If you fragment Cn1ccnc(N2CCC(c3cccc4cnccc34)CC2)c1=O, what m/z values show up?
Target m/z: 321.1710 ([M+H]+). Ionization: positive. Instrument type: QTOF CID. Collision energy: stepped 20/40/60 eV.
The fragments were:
[111.056 5]
[136.051 4]
[138.067 10]
[156.081 4]
[164.083 9]
[168.081 8]
[170.097 35]
[321.172 100]
CCS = 184.6
